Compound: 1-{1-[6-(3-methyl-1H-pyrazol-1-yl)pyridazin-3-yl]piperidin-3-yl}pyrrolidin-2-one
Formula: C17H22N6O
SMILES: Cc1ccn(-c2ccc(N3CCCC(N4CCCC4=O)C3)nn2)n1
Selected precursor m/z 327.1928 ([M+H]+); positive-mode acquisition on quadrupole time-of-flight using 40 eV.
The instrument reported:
strong (>30%): 242.1413 [C13H16N5+]
medium (5-30%): 188.0941 [C9H10N5+] 214.1094 [C11H12N5+] 327.1937 [C17H23N6O+]
weak (<5%): 98.0609 [C5H8NO+] 200.0939 [C10H10N5+] 201.1140 [C11H13N4+]
